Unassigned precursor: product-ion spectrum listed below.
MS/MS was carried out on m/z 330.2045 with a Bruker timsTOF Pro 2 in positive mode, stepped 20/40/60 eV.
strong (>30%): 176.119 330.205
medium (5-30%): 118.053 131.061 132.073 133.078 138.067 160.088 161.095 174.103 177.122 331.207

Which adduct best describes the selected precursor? [M+H]+
From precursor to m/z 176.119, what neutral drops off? C6H10N4O
What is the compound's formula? C16H23N7O
Write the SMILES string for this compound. CCn1nc(C)c(C(=O)N2CCCC2c2ccc(N(C)C)nn2)n1
